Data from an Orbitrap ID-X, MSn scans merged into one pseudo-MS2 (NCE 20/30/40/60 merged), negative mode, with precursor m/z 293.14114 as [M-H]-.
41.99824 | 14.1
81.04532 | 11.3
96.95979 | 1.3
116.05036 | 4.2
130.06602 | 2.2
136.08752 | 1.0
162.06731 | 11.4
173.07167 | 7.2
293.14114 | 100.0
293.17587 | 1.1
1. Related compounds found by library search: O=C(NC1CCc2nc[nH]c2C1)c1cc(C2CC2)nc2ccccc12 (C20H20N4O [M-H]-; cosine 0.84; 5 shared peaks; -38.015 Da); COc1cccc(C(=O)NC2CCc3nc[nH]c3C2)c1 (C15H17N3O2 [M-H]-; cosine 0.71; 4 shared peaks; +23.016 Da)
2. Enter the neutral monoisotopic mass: 294.1481
3. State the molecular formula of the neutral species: C17H18N4O
4. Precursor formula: C17H17N4O-
5. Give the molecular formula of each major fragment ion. 162.06731 C8H8N3O-, 81.04532 C4H5N2-, 41.99824 CNO-
6. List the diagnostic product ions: 41.99824 = cyanate
7. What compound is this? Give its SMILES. n1(CC(=O)NC2CCn3ccnc3C2)ccc2ccccc21
